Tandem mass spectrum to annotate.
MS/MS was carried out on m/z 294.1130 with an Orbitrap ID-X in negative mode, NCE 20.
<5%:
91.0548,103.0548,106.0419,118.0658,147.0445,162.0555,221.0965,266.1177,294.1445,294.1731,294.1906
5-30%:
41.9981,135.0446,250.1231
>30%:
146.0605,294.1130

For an [M-H]- ion, the uncharged species has mass 294.1130 + 1.0073 = 295.1203 Da.
Against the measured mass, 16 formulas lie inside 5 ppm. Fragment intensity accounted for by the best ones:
C8H15F2N7O3 -0.6 ppm, 100%
C13H18ClN5O +1.0 ppm, 86%
C12H18N5O2P +1.6 ppm, 84%
C18H17NO3 -1.9 ppm, 100%
Rather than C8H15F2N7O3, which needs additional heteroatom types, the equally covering C18H17NO3 is selected (-1.9 ppm, RDBE 11).
Which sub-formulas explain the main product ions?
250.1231 C17H16NO-, loss of carbon dioxide (CO2)
146.0605 C9H8NO-, loss of C9H8O2
135.0446 C8H7O2-, loss of C10H9NO
103.0548 C8H7-, loss of C10H9NO3
41.9981 CNO-, loss of C17H16O2; cyanate
Here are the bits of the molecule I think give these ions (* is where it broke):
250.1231 *c1ccc(CCNC(=O)C2Cc3ccccc32)cc1
146.0605 *NC(=O)C1Cc2ccccc21
135.0446 *Cc1ccc(C(=O)O)cc1
103.0548 *C1Cc2ccccc21
Answer: C18H17NO3, O=C(O)c1ccc(CCNC(=O)C2Cc3ccccc32)cc1
